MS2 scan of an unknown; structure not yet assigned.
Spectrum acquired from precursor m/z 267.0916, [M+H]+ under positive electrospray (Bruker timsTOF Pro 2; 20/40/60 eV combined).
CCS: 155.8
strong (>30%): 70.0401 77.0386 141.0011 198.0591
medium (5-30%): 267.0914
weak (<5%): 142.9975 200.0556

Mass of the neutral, [M+H]+ basis: 267.0916 - 1.0073 = 266.0843 Da
Q: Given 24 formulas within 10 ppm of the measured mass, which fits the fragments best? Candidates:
C11H14N4O2S +2.2 ppm, 98%
C6H15ClN8S +5.4 ppm, 100%
C8H12F2N4O4 +6.2 ppm, 100%
Tie-break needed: C11H14N4O2S = C6H15ClN8S on fragment coverage. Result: C11H14N4O2S (+2.2 ppm, RDBE 7).
Fragments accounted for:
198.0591 C9H12NO2S+, loss of C2H3N3
141.0011 C6H5O2S+, loss of C5H10N4
77.0386 C6H5+, loss of C5H10N4O2S; phenyl
70.0401 C2H4N3+, loss of C9H11NO2S
Matched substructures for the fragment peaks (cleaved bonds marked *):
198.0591 *CC(C)NS(=O)(=O)c1ccccc1
141.0011 *S(=O)(=O)c1ccccc1
77.0386 *c1ccccc1
70.0401 *n1cncn1
Identification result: N-[1-(1H-1,2,4-triazol-1-yl)propan-2-yl]benzenesulfonamide (C11H14N4O2S) with SMILES C(C)(Cn1cncn1)NS(=O)(=O)c1ccccc1.
